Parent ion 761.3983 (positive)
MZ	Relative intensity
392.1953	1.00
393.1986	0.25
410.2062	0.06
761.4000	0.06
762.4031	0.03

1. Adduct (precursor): [2M+Na]+
2. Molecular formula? C21H27N3O3
3. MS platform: Bruker timsTOF Pro 2
4. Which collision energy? 20 eV
5. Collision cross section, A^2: 274.8
